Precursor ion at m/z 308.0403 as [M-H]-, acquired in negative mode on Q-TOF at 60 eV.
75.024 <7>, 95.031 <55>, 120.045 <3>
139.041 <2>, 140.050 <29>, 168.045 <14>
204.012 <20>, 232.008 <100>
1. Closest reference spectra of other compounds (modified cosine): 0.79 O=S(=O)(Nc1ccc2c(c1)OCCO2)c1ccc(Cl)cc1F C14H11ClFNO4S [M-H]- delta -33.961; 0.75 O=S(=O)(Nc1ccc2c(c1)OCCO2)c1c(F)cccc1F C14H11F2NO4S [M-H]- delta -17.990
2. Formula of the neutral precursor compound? C14H12FNO4S
3. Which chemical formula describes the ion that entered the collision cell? C14H11FNO4S-
4. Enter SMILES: O=S(=O)(Nc1ccc2c(c1)OCCO2)c1ccccc1F
